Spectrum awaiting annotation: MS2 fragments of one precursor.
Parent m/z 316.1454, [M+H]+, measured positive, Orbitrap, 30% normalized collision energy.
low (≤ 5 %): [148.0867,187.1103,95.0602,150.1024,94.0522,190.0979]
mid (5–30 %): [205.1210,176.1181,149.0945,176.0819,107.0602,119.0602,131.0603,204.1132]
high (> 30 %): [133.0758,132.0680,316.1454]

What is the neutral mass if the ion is [M+H]+? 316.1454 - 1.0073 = 315.1381 Da.
19 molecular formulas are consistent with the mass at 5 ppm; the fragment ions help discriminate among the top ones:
C17H18FN3O2 -0.6 ppm, 100%
C12H19ClFN7 +2.1 ppm, 100%
C20H17N3O +3.1 ppm, 100%
C14H19F2N3O3 -4.2 ppm, 100%
While C17H18FN3O2 and C20H17N3O explain an equal share of the peaks, the assignment goes to C17H18FN3O2 (-0.6 ppm, RDBE 10).
How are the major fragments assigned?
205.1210 C11H15N3O+, loss of C6H4FO
176.1181 C10H14N3+, loss of C7H5FO2
149.0945 C8H11N3+, loss of C9H8FO2
133.0758 C8H9N2+, loss of C9H10FNO2
132.0680 C8H8N2+, loss of C9H11FNO2
These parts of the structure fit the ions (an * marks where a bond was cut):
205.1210 *C(C)C(=O)NC1CN(c2ccccn2)C1
149.0945 *NC1CN(c2ccccn2)C1
133.0758 *C1CN(c2ccccn2)C1
132.0680 *C1CN(c2ccccn2)C1
This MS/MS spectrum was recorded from CC(Oc1ccccc1F)C(=O)NC1CN(c2ccccn2)C1, which has the formula C17H18FN3O2.
